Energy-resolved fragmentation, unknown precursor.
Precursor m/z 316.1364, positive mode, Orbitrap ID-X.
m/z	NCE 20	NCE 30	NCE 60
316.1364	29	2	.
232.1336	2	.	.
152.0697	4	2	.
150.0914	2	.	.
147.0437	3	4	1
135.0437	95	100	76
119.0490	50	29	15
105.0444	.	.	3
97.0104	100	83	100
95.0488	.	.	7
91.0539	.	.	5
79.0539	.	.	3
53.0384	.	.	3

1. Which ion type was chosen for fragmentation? [M+H]+
2. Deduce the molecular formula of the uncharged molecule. C18H21NO2S
3. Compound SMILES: Cc1ccccc1C(=O)N(Cc1cccs1)C1CCOCC1
